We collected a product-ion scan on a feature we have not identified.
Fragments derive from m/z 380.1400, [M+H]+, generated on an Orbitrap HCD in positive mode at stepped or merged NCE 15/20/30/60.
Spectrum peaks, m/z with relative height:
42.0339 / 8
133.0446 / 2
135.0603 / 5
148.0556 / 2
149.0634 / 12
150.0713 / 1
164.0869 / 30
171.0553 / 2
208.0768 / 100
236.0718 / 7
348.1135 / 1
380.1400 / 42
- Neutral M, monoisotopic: 379.1332
- Can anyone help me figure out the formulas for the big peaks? 236.0718 C12H11FNO3+, 208.0768 C11H11FNO2+, 164.0869 C10H11FN+, 149.0634 C9H8FN+, 42.0339 C2H4N+
- Suggest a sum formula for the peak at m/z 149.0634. C9H8FN+
- Product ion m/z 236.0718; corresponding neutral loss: C9H8N2
- Provide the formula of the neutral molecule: C21H18FN3O3
- RDBE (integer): 14
- Which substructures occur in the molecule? amide; methoxy; carbamate; benzene ring; pyridine; aryl fluoride
- Give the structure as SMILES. COC(=O)N1CCc2ccc(F)cc2C1C(=O)Nc1cccc2cccnc12
